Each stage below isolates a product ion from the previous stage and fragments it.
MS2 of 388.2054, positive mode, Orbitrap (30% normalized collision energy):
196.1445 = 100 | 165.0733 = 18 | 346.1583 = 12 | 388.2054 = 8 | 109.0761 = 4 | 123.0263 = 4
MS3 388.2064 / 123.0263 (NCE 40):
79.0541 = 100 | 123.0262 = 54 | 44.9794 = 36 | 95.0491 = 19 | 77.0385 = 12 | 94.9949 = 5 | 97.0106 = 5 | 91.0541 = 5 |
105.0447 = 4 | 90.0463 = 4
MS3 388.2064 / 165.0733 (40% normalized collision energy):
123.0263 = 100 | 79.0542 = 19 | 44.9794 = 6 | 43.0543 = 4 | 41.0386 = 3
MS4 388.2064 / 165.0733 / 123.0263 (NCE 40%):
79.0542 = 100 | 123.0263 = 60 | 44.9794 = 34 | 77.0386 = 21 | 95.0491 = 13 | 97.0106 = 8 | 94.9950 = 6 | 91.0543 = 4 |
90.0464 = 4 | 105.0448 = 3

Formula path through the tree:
C21H30N3O2S+, minus C14H23N3O2 gives C7H7S+
C21H30N3O2S+, minus C11H17N3O2 gives C10H13S+, minus C3H6 gives C7H7S+
Adduct: [M+H]+
Formula: C21H29N3O2S
Smiles: CC(C)Sc1ccc(CC(=O)N2CCC(c3nnc(C(C)C)o3)CC2)cc1
